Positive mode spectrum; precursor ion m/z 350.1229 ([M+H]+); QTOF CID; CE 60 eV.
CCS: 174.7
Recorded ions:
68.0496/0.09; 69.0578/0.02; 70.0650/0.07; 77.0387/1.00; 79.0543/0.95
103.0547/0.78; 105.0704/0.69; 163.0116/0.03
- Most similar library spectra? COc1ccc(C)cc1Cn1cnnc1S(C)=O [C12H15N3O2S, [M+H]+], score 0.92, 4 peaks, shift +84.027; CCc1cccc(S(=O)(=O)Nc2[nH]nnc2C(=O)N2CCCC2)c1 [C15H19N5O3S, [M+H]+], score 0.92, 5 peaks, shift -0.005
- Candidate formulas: C18H20FNO3S (+2.4 ppm), C17H23Cl2F2N (-5.6 ppm), C13H23N3O4S2 (+7.5 ppm), C12H25ClFNO5S (+8.7 ppm); 79 CHNOPSFCl formulas within 10 ppm
- Write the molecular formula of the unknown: C18H20FNO3S
- Telltale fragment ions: 77.0387 = phenyl, 70.0650 = pyrrolinium (proline/pyrrolidine immonium)
- Total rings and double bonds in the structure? 9
- Write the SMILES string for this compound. c1ccc(S(=O)(=O)N2CCC(Oc3ccccc3F)C2)cc1CC
- Title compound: 1-(3-ethylbenzenesulfonyl)-3-(2-fluorophenoxy)pyrrolidine
